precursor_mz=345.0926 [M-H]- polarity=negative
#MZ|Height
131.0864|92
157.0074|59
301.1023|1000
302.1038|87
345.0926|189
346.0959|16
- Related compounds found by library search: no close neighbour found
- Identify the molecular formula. C17H18N2O4S
- What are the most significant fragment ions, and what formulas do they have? 301.1023 C16H17N2O2S-, 157.0074 C5H5N2O2S-, 131.0864 C10H11-
- Neutral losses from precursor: CO2 (carbon dioxide) to 301.1023
- Sum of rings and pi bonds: 10
- What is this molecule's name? rac-(3R,4S)-4-(3-methylphenyl)-1-(pyridine-3-sulfonyl)pyrrolidine-3-carboxylic acid
- Proposed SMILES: c1cncc(S(=O)(=O)N2CC(C(=O)O)C(c3cccc(C)c3)C2)c1
- Instrument: Bruker timsTOF Pro 2
- Collision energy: 20 eV
- CCS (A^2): 180.7
